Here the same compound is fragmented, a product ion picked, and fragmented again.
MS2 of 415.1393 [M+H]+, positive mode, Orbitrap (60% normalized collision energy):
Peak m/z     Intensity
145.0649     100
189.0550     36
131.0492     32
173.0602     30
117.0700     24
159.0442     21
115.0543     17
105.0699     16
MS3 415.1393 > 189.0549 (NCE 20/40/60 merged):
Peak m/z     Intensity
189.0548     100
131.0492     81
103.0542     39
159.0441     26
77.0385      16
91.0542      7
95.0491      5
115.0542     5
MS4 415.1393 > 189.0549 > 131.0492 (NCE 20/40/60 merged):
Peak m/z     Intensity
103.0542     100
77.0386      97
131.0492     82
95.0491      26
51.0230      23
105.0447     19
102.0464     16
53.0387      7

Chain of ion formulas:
C22H23O8+ -(C11H14O5)-> C11H9O3+ -(C2H2O2)-> C9H7O+
Candidate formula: C22H22O8
Chemotaxonomic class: Lignans, neolignans and related compounds / Lignan lactones
Natural-product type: Shikimates and Phenylpropanoids / Lignans / Arylnaphthalene and aryltetralin lignans
Write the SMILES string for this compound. COc1cc(C2c3cc4c(c(O)c3CC3COC(=O)C32)OCO4)cc(OC)c1OC
What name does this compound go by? beta-Peltatin
